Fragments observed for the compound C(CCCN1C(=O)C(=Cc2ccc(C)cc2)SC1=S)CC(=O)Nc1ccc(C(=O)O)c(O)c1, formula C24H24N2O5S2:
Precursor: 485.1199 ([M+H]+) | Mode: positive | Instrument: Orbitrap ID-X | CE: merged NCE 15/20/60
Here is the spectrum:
```
	69.070: 216
	79.054: 52
	96.081: 49
	105.033: 84
	105.070: 50
	115.054: 43
	128.053: 69
	136.039: 604
	145.065: 175
	148.034: 69
	149.042: 410
	161.042: 65
	175.050: 999
	177.037: 42
	236.020: 622
	248.020: 75
	272.111: 68
	304.083: 104
	332.077: 918
	407.172: 135
```
